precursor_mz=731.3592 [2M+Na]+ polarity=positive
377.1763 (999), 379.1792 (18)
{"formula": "C20H23FN4O", "instrument": "Bruker timsTOF Pro 2", "collision_energy": "40 eV", "ccs": "262.9"}
